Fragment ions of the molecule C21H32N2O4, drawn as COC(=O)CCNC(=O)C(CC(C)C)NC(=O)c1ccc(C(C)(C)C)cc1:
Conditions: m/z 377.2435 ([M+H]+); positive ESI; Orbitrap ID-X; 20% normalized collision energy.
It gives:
m/z:
104.070 161.096 246.185 274.180
Int.:
385 442 951 1000
ann:
[C4H10NO2+] [C11H13O+] [C16H24NO+] [C17H24NO2+]
